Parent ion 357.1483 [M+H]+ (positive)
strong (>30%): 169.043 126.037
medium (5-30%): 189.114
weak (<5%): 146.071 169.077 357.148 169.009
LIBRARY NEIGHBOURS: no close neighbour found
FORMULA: C17H20N6OS
GROUPS: nitrile; urea; pyridine; piperazine; thiazole
NAME: 4-(5-cyanopyridin-2-yl)-N-[1-(4-methyl-1,3-thiazol-2-yl)ethyl]piperazine-1-carboxamide
SMILES: Cc1csc(C(C)NC(=O)N2CCN(c3ccc(C#N)cn3)CC2)n1
INSTRUMENT: Orbitrap ID-X
COLLISION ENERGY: NCE 20%
